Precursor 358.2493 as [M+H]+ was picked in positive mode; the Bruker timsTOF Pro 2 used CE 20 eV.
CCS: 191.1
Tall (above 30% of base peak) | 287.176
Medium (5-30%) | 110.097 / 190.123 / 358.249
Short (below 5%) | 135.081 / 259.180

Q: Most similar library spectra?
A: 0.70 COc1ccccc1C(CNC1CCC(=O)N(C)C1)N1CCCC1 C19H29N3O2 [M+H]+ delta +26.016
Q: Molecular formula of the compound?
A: C21H31N3O2
Q: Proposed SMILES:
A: COc1ccc(C(CNC(=O)C2CCCN2C2CC2)N2CCCC2)cc1
